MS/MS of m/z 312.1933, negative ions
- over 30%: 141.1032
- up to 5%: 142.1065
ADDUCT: [M-H]-
FORMULA: C15H27N3O4
FRAGMENTS: 141.1032 C7H13N2O-
GROUPS: amide; methoxy; urea; piperidine
SMILES: COCC(NC(=O)N1CCCC(CC(N)=O)C1)C1CCCO1
INSTRUMENT: Bruker timsTOF Pro 2
COLLISION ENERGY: 40 eV
CCS: 175.0
